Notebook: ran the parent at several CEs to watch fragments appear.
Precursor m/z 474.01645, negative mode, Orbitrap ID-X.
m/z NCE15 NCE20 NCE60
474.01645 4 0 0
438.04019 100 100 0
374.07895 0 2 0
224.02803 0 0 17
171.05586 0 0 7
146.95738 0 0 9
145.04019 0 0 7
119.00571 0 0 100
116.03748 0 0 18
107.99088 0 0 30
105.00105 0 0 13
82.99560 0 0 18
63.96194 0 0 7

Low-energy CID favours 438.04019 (C18H14F2N3O4S2-), whereas high-energy CID favours 119.00571 (C3HF2N2O-).
Adduct	[M+Cl]-
Fragments	438.04019 C18H14F2N3O4S2-, 119.00571 C3HF2N2O-, 116.03748 C7H4N2-, 107.99088 C5H2NS-, 105.00105 C3H5O2S-, 82.99560 C4H3S-
Formula	C18H15F2N3O4S2
Smiles	CC1CC(NC(=O)c2ccc(-c3noc(C(F)F)n3)cc2)c2ccsc2S1(=O)=O
